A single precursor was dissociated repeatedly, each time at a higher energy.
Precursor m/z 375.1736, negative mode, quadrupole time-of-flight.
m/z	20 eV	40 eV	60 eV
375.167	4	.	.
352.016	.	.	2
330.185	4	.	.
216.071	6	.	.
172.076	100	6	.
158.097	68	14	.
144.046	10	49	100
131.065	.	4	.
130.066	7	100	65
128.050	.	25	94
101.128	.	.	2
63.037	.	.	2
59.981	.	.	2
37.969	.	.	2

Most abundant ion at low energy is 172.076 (C11H10NO-); at high energy it is 144.046 (C9H6NO-).
Adduct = [M-H]-
Fragments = 172.076 C11H10NO-, 158.097 C11H12N-, 144.046 C9H6NO-, 130.066 C9H8N-, 128.050 C9H6N-
Formula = C23H24N2O3
Name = 2-[2-({1',2'-dihydrospiro[cyclobutane-1,3'-indol]-1'-yl}carbonyl)pyrrolidine-1-carbonyl]phenol
Smiles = O=C(c1ccccc1O)N1CCCC1C(=O)N1CC2(CCC2)c2ccccc21
